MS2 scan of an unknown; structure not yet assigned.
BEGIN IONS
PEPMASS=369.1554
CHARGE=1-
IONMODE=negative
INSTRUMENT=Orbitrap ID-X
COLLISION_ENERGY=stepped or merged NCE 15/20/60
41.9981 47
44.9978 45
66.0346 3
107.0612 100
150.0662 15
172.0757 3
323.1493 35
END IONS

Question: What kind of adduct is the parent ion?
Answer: [M+HCOO]-
Question: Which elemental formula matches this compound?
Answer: C18H20N4O2
Question: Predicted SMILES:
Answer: Cc1ccc(N2CC(NC(=O)Nc3cccc(C)n3)CC2=O)cc1
